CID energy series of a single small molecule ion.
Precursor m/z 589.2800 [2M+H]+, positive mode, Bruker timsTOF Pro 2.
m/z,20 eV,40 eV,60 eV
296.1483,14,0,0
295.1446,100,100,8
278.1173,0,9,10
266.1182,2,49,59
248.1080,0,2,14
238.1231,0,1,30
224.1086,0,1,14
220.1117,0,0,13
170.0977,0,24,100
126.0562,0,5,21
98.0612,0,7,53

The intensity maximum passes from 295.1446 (C18H19N2O2+) at low energy to 170.0977 (C12H12N+) at high energy.
{"fragments": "295.1446 C18H19N2O2+; 266.1182 C17H16NO2+; 248.1080 C17H14NO+; 238.1231 C16H16NO+; 224.1086 C15H14NO+; 220.1117 C16H14N+; 170.0977 C12H12N+; 126.0562 C6H8NO2+", "formula": "C18H18N2O2", "smiles": "O=C1CCC(C(=O)Nc2ccccc2-c2ccccc2)CN1"}
